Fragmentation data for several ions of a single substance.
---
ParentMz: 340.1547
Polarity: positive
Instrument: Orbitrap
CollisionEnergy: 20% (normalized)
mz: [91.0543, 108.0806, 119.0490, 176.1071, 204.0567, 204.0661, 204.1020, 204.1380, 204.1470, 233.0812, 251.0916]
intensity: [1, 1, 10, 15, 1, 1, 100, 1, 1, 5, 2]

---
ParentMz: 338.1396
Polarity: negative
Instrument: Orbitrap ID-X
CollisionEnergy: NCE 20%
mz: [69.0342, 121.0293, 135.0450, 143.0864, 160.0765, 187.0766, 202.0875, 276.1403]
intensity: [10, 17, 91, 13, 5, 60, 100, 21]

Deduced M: 339.1474 from 340.1547 as [M+H]+; 339.1469 from 338.1396 as [M-H]-.
Chemical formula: C20H21NO4. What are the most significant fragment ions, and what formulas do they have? from the [M-H]- precursor, 202.0875 C12H12NO2-, 187.0766 C12H11O2-, 135.0450 C8H7O2-, 121.0293 C7H5O2-, 69.0342 C4H5O-. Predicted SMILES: Cc1ccc(NC(=O)CCCC(=O)OCC(=O)c2ccccc2)cc1.
